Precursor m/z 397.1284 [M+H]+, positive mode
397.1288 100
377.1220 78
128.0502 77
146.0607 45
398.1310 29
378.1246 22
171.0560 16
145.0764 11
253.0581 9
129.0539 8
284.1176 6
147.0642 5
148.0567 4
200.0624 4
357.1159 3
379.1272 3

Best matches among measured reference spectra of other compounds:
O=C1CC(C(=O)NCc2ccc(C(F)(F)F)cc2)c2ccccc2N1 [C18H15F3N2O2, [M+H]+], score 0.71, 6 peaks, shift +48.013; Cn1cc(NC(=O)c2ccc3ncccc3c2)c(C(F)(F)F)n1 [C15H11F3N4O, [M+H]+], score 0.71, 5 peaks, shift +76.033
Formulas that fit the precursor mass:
C21H15F3N4O (+3.4 ppm), C12H18F6N4O4 (-5.3 ppm), C11H19F2N8O4P (-6.0 ppm), C15H20F4N4O2S (-8.0 ppm); 171 CHNOPSFCl formulas within 10 ppm
So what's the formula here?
C21H15F3N4O
Resolved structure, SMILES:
Cc1ccccc1-n1ncc(C(=O)Nc2ccc3ncccc3c2)c1C(F)(F)F
Instrument:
Bruker timsTOF Pro 2
CE:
40 eV
Collision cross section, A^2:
196.1
